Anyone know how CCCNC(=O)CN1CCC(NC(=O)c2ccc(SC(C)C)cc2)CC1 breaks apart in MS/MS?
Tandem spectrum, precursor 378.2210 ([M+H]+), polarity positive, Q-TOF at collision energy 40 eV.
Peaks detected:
(96.081;6)
(109.011;4)
(137.006;53)
(179.054;100)
(248.111;3)
(291.153;3)
Ion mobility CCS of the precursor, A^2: 207.8
